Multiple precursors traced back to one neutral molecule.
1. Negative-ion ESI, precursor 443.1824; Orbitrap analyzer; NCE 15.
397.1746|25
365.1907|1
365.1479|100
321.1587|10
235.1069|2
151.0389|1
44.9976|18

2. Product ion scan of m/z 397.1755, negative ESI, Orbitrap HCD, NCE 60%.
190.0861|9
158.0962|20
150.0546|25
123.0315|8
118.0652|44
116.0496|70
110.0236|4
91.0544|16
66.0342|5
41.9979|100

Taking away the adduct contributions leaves 398.1842 from 443.1824 as [M+HCOO]-; 398.1828 from 397.1755 as [M-H]-.
FORMULA	C22H26N2O5
FRAGMENTS	from the [M+HCOO]- precursor, 44.9976 CHO2-
SMILES	COC(=O)C(Cc1ccccc1)NC(=O)CCCNC(=O)c1cccc(OC)c1
